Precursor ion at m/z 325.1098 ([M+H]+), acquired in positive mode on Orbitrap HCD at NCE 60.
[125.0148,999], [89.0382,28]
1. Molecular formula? C19H17ClN2O
2. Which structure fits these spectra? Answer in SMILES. Cc1ccc(-c2ccc(=O)n(Cc3ccccc3Cl)n2)c(C)c1
